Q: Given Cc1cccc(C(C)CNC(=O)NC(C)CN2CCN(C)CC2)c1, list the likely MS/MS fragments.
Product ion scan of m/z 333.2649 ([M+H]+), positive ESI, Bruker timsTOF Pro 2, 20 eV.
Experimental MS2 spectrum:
333.2651 <100> [C19H33N4O+] 184.1448 <75> [C9H18N3O+] 233.1654 <32> [C14H21N2O+] 158.1657 <28> [C8H20N3+] 141.1393 <5> [C8H17N2+]
CCS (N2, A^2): 182.2
